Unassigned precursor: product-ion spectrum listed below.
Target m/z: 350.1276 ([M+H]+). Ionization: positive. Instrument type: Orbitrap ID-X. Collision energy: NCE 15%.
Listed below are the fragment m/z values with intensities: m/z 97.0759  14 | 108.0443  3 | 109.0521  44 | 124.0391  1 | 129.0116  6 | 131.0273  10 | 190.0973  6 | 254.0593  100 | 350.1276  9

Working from [M+H]+: M = 350.1276 - 1.0073 = 349.1203 Da.
Candidates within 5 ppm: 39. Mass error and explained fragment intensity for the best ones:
C13H21FN3O5P +0.1 ppm, 100%
C10H20ClN9OS +0.9 ppm, 100%
C15H19N5O3S -1.5 ppm, 100%
Tie-break: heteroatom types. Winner C15H19N5O3S (-1.5 ppm, RDBE 9); runner-up C13H21FN3O5P needs more element kinds.
Reading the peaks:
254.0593 C10H12N3O3S+, loss of C5H8N2
190.0973 C10H12N3O+, loss of C5H8N2O2S
129.0116 C4H5N2OS+, loss of C11H15N3O2
109.0521 C6H7NO+, loss of C9H13N4O2S
108.0443 C6H6NO+, loss of C9H14N4O2S
97.0759 C5H9N2+, loss of C10H11N3O3S
Fragment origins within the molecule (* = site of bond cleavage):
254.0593 *C(CNS(=O)(=O)c1cn(C)cn1)c1ccco1
109.0521 *NCC(*)c1ccco1
108.0443 *NCC(*)c1ccco1
97.0759 *n1nc(C)cc1C
Hence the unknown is Cc1cc(C)n(C(CNS(=O)(=O)c2cn(C)cn2)c2ccco2)n1, corresponding to C15H19N5O3S.
